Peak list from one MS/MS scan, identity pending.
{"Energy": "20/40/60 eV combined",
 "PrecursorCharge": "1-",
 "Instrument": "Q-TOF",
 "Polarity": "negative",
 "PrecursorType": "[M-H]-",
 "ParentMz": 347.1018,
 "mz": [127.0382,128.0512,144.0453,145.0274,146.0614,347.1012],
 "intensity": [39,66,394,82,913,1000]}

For [M-H]- the neutral molecule weighs 347.1018 + 1.0073 = 348.1091.
Elemental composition C18H15F3N2O2 (+1.5 ppm, RDBE 11), picked from 99 formulas within 10 ppm.
Can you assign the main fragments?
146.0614 C9H8NO-, loss of C9H6F3NO
145.0274 C7H4F3-, loss of C11H10N2O2
144.0453 C9H6NO-, loss of C9H8F3NO
Identified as O=C1CC(C(=O)NCc2ccc(C(F)(F)F)cc2)c2ccccc2N1 (molecular formula C18H15F3N2O2).
